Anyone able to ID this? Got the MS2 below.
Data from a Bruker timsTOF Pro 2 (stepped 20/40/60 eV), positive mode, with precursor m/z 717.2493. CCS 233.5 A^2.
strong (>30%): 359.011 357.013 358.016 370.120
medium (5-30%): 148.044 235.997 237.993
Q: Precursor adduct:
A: [2M+Na]+
Q: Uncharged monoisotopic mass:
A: 347.1304
Q: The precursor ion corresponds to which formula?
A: C34H42N6NaO6S2+
Q: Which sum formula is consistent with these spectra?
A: C17H21N3O3S
Q: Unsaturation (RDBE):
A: 9
Q: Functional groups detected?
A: amide; sulfonamide; benzene ring
Q: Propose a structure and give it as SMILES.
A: CNS(=O)(=O)Cc1cccc(CNC(=O)c2cccn2C2CC2)c1
